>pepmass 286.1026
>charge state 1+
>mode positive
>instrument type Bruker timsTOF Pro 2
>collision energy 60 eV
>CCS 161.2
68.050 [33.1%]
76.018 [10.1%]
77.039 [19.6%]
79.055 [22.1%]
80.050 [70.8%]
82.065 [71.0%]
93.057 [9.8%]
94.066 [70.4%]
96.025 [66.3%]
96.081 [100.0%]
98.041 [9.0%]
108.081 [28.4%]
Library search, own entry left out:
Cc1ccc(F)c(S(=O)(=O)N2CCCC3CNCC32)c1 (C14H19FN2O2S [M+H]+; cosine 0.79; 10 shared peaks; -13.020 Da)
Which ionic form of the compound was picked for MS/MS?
[M+H]+
Candidate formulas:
C9H17F2N3O3S (-1.9 ppm), C12H16FN3O2S (+2.1 ppm), C7H11F4N7O (-2.8 ppm), C14H17ClFNO2 (+7.5 ppm); 29 CHNOPSFCl formulas within 10 ppm
Formula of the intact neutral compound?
C12H16FN3O2S
Fragment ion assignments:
96.081 C6H10N+; 82.065 C5H8N+; 80.050 C5H6N+
Assigned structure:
O=S(=O)(c1cncc(F)c1)N1CCC2CNCC2C1
